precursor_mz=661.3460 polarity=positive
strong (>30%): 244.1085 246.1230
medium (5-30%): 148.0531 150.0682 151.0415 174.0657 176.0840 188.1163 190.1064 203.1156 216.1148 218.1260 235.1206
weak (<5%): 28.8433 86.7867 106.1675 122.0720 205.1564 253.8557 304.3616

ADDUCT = [2M+H]+
FORMULA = C17H22N4O3
SMILES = CC(c1nc(-c2cc(CN3CCOCC3)c[nH]c2=O)no1)C1CC1
INSTRUMENT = Bruker timsTOF Pro 2
COLLISION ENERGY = 60 eV
CCS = 248.0
